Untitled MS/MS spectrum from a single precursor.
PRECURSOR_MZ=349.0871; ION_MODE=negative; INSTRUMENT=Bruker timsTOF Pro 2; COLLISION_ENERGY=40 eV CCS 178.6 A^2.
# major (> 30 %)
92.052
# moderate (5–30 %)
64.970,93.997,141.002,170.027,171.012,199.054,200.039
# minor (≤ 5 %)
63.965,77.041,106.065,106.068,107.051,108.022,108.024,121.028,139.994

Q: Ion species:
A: [M-H]-
Q: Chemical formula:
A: C16H18N2O5S
Q: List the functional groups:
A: carboxylic acid, methoxy, sulfonamide, benzene ring, pyridine
Q: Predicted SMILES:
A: COc1ccc(C(=O)O)cc1S(=O)(=O)N(C)CCc1cccnc1
